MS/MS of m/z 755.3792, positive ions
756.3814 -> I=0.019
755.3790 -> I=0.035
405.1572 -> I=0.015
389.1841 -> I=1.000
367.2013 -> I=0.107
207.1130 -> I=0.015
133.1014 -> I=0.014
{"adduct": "[2M+Na]+", "formula": "C22H26N2O3", "fragments": "389.1841 C22H26N2NaO3+", "groups": "amide, lactam, methoxy, benzene ring", "smiles": "COc1ccccc1N1CCC(NC(=O)C(C)(C)c2ccccc2C)C1=O", "name": "N-[1-(2-methoxyphenyl)-2-oxopyrrolidin-3-yl]-2-methyl-2-(2-methylphenyl)propanamide", "instrument": "Bruker timsTOF Pro 2", "collision_energy": "stepped 20/40/60 eV", "ccs": "274.2"}
